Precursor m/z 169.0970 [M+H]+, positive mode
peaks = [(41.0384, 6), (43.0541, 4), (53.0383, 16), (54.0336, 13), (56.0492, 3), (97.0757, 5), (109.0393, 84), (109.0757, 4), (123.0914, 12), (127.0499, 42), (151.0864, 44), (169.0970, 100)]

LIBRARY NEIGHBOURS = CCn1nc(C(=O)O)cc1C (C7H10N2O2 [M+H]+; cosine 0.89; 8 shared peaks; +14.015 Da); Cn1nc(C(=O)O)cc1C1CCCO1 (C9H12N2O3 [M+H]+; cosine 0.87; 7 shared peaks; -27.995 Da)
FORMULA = C8H12N2O2
FRAGMENTS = 151.0864 C8H11N2O+; 127.0499 C5H7N2O2+; 123.0914 C7H11N2+; 109.0393 C5H5N2O+; 41.0384 C3H5+
SMILES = Cc1cc(C(=O)O)nn1C(C)C
INSTRUMENT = Orbitrap ID-X
COLLISION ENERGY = merged NCE 20/30/60
